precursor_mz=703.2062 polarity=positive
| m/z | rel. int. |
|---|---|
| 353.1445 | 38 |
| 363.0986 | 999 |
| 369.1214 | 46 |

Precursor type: [2M+Na]+
What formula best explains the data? C15H20N2O5S
Peak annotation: 363.0986 C15H20N2NaO5S+
Instrument: Bruker timsTOF Pro 2
Collision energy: 20 eV
Collision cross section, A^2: 253.8
